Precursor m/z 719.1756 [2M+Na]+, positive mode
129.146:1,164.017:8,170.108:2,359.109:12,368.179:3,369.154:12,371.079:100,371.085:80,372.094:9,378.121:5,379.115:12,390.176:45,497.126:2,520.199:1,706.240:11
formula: C17H17FN2O3S
instrument: Bruker timsTOF Pro 2
collision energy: stepped 20/40/60 eV
ccs: 248.9
